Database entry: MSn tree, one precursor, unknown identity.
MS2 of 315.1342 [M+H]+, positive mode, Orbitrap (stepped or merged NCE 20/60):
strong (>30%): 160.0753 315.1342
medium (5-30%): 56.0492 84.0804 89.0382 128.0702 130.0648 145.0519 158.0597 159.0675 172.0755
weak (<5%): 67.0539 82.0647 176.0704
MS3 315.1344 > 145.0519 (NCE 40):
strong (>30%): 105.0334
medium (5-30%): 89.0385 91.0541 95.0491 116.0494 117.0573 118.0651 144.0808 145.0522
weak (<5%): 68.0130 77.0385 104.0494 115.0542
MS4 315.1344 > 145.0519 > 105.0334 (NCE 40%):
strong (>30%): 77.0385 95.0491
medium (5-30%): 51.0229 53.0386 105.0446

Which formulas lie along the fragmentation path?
C17H19N2O4+ -(C8H12NO3)-> C9H7NO+ -(C2H2N)-> C7H5O+
1. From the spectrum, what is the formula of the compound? C17H18N2O4
2. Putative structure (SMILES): c1cccc2c1c(=O)cc(C(=O)N1CCCC(C(=O)O)C1)n2C
